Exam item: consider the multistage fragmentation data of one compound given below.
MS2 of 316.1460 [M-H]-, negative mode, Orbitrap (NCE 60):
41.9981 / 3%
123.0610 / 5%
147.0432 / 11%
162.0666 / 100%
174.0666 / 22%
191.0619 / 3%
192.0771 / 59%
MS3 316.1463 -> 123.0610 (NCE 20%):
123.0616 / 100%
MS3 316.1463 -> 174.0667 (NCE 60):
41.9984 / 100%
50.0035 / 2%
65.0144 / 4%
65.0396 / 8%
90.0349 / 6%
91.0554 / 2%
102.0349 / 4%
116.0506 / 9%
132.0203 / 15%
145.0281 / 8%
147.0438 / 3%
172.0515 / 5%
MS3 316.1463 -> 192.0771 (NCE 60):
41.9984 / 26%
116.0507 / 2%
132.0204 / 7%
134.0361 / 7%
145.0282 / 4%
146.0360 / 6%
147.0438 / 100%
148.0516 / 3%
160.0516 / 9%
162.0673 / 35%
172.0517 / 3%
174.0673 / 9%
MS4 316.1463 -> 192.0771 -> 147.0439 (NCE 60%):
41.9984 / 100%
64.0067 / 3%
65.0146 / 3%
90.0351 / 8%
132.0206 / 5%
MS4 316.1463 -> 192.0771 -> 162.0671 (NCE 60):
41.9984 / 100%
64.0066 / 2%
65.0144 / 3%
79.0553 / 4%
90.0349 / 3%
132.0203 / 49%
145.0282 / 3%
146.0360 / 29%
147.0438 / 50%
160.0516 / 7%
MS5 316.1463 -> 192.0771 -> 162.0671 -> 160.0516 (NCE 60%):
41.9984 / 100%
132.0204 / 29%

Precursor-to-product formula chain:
C17H19FN3O2- -(C9H11N3O2)-> C8H8F-
C17H19FN3O2- -(C8H11FO)-> C9H8N3O-
C17H19FN3O2- -(C8H9F)-> C9H10N3O2- -(C2H5O)-> C7H5N3O-
C17H19FN3O2- -(C8H9F)-> C9H10N3O2- -(CH2O)-> C8H8N3O- -(H2)-> C8H6N3O-
Formula	C17H20FN3O2
Smiles	Cc1cc(C(=O)Nc2cc(C3CCOCC3)[nH]n2)cc(C)c1F
